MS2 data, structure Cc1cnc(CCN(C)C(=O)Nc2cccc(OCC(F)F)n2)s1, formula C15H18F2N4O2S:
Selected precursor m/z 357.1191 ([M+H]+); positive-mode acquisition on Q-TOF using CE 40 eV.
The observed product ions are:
{"mz": [114.038, 119.024, 136.027, 137.035, 157.080, 158.042, 181.041, 201.048],
 "intensity": [64.8, 15.8, 4.0, 5.9, 6.3, 11.7, 13.9, 100.0],
 "ion": ["C5H8NS+", "C6H3N2O+", "C6H4N2O2+", "C6H5N2O2+", "C7H13N2S+", "C7H6F2NO+", "C8H6FN2O2+", ""]}
